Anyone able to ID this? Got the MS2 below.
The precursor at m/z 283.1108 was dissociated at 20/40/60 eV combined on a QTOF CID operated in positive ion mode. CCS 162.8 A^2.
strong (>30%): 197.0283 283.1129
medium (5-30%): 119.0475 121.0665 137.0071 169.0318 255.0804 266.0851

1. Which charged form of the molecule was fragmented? [M+H]+
2. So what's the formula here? C13H18N2O3S
3. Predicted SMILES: Cc1ccc(C(=O)N2CCC(N)C2)cc1S(C)(=O)=O
4. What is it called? 1-(3-methanesulfonyl-4-methylbenzoyl)pyrrolidin-3-amine
